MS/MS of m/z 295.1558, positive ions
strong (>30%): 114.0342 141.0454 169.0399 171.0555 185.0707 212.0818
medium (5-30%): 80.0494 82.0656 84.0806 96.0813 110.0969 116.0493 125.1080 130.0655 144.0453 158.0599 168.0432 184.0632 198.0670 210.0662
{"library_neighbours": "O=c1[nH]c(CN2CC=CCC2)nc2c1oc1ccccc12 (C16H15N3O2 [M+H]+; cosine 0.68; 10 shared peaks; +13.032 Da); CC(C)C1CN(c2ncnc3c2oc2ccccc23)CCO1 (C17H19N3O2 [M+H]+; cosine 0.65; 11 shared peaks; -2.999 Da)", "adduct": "[M+H]+", "neutral_mass": "294.1481", "formula": "C17H18N4O", "smiles": "c1ccc2c(c1)oc1c(N3CCN4CCCC4C3)ncnc12", "instrument": "Bruker timsTOF Pro 2", "collision_energy": "60 eV", "ccs": "170.4"}
